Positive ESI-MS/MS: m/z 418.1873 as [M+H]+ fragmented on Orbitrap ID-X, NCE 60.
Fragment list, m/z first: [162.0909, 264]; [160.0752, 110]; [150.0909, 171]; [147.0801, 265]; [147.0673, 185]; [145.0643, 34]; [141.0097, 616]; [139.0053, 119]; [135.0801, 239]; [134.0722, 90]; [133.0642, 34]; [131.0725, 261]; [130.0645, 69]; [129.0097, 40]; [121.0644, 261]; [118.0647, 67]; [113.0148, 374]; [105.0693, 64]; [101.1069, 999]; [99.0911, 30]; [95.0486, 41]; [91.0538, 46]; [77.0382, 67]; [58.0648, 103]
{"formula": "C22H28ClN3O3", "smiles": "c1(OCC(=O)NCC(c2ccc(OC)cc2)N2CCN(C)CC2)ccc(Cl)cc1"}
